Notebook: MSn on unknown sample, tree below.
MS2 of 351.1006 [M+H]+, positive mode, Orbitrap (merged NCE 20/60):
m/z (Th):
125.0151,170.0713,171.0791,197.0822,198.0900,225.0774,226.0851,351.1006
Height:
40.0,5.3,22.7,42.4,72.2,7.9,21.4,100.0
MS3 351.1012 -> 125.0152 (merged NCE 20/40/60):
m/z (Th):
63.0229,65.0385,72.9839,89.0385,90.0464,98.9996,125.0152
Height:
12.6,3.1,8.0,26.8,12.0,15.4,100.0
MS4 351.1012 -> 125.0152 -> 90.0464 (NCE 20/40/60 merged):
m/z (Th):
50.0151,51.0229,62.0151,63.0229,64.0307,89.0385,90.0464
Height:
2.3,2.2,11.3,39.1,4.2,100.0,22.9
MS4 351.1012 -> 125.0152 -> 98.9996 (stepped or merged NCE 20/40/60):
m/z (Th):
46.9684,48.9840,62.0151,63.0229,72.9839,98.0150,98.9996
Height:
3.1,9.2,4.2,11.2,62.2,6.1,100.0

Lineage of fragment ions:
C19H16ClN4O+ -(C12H10N4O)-> C7H6Cl+ -(Cl)-> C7H6+
C19H16ClN4O+ -(C12H10N4O)-> C7H6Cl+ -(C2H2)-> C5H4Cl+
1. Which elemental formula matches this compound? C19H15ClN4O
2. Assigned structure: Nc1n[nH]c2cc(-c3ccc(=O)n(Cc4cccc(Cl)c4)c3)ccc12
